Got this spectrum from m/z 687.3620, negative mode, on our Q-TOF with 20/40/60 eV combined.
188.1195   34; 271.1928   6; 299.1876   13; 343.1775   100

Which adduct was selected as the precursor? [2M-H]-
Top-ranked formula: C18H24N4O3
Identify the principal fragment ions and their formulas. 343.1775 C18H23N4O3-; 299.1876 C17H23N4O-; 271.1928 C16H23N4-; 188.1195 C11H14N3-
SMILES: Cc1nn(C)c2nc(C(C)C)cc(C(=O)NC3(C(=O)O)CCCC3)c12
What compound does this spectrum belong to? 1-[1,3-dimethyl-6-(propan-2-yl)-1H-pyrazolo[3,4-b]pyridine-4-amido]cyclopentane-1-carboxylic acid
